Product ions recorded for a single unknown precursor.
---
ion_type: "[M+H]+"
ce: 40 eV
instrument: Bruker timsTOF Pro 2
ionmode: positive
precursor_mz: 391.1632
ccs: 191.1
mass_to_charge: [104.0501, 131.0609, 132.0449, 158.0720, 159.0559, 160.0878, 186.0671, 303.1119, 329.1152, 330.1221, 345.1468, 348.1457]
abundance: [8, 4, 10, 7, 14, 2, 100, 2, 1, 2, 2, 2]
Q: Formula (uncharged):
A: C19H18N8O2
Q: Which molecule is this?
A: N-[4-methoxy-3-(5-methyl-1H-1,2,3,4-tetrazol-1-yl)phenyl]-2-methyl-4-(1H-1,2,4-triazol-1-yl)benzamide
Q: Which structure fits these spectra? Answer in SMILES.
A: COc1ccc(NC(=O)c2ccc(-n3cncn3)cc2C)cc1-n1nnnc1C
